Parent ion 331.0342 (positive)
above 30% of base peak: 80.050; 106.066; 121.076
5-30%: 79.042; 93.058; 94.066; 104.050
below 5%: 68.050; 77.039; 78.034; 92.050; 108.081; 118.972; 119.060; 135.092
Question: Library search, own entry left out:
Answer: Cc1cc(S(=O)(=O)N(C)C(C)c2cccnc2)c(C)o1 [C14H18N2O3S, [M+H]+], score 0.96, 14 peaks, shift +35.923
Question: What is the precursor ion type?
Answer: [M+H]+
Question: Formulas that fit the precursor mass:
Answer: C13H15ClN2O2S2 (+1.7 ppm), C11H11F4O5P (-3.3 ppm), C9H13F2N2O5PS (+5.6 ppm), C9H12ClF5O5 (-7.3 ppm); 116 CHNOPSFCl formulas within 10 ppm
Question: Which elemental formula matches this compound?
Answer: C13H15ClN2O2S2
Question: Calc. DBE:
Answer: 7
Question: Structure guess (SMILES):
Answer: Cc1cc(S(=O)(=O)N(C)C(C)c2cccnc2)sc1Cl
Question: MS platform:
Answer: Bruker timsTOF Pro 2
Question: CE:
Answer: 60 eV
Question: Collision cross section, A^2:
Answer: 176.3
